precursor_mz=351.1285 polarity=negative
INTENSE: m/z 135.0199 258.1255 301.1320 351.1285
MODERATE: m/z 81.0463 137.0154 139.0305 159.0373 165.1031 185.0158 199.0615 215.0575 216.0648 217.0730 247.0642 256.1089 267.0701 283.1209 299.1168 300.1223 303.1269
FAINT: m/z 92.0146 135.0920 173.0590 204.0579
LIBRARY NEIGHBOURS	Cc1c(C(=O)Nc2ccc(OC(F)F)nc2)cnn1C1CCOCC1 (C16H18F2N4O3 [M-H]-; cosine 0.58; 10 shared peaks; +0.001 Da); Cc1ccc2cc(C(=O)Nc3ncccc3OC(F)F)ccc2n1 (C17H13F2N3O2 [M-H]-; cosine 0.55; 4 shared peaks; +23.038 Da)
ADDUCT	[M-H]-
FORMULA	C16H18F2N4O3
PRECURSOR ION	C16H17F2N4O3-
FRAGMENTS	301.1320 C15H17N4O3-; 217.0730 C10H9N4O2-; 165.1031 C9H13N2O-; 159.0373 C6H5F2N2O-; 135.0199 C6H3N2O2-
GROUPS	amide, pyridine, pyrazole
SMILES	Cc1nn(C2CCOCC2)cc1C(=O)Nc1ccc(OC(F)F)nc1
INSTRUMENT	Bruker timsTOF Pro 2
COLLISION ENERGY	40 eV
CCS	190.1
